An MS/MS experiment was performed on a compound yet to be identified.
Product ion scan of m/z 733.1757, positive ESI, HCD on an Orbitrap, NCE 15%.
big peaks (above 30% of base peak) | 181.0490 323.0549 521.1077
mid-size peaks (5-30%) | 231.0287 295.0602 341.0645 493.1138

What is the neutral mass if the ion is [M+H]+? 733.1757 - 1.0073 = 732.1684 Da.
Neutral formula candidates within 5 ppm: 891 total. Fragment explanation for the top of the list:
C48H26F2N2O2S +0.2 ppm, 100%
C35H28N10O5S2 -0.2 ppm, 100%
C33H36F4O10S2 -0.2 ppm, 100%
C37H32O16 -0.8 ppm, 100%
Parsimony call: C37H32O16 (-0.8 ppm, RDBE 22) beats C35H28N10O5S2, which covers the fragments equally but needs more heteroatom kinds.
How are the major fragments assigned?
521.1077 C27H21O11+, loss of C10H12O5
341.0645 C18H13O7+, loss of C19H20O9
323.0549 C18H11O6+, loss of C19H22O10
295.0602 C17H11O5+, loss of C20H22O11
181.0490 C9H9O4+, loss of C28H24O12
Structural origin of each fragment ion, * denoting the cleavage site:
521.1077 *C(=O)C1c2c(C=CC(=O)OC(Cc3ccc(O)c(O)c3)C(=O)O)ccc(O)c2OC1c1ccc(O)c(O)c1
323.0549 *C(=O)C=Cc1ccc(O)c2c1C(C(*)=O)C(c1ccc(O)c(O)c1)O2
181.0490 *C(Cc1ccc(O)c(O)c1)C(=O)O
Annotated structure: 9''-Methyl salvianolate B (C37H32O16), COC(=O)C(Cc1ccc(O)c(O)c1)OC(=O)C1c2c(C=CC(=O)OC(Cc3ccc(O)c(O)c3)C(=O)O)ccc(O)c2OC1c1ccc(O)c(O)c1
